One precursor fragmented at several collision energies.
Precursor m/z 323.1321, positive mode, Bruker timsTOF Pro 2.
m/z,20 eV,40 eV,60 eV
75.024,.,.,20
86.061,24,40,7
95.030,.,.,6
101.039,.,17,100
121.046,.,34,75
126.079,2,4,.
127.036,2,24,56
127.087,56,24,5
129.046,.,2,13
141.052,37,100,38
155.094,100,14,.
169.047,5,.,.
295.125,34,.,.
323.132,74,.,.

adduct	[M+H]+
fragments	141.052 C8H7F2+, 127.036 C7H5F2+, 86.061 C4H8NO+
formula	C15H16F2N4O2
smiles	O=C(CCc1cc(F)ccc1F)NC1COCC1n1ccnn1
